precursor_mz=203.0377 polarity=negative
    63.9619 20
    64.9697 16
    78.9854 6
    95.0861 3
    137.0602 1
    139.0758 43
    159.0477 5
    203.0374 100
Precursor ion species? [M-H]-. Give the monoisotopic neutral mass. 204.0456. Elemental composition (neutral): C8H12O4S. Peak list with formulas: 139.0758 C8H11O2-; 64.9697 HO2S-; 63.9619 O2S-. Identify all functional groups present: carboxylic acid, sulfone. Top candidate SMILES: O=C(O)C1CC12CCS(=O)(=O)CC2. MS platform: Orbitrap ID-X. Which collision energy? NCE 20%.
